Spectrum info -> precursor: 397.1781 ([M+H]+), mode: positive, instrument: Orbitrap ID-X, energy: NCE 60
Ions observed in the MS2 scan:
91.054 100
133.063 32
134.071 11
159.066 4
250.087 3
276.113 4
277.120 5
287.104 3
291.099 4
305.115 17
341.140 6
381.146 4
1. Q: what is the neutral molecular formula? C23H20N6O
2. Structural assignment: COc1cccc2c(NCc3ccccc3)nc(-n3c(N)nc4ccccc43)nc12
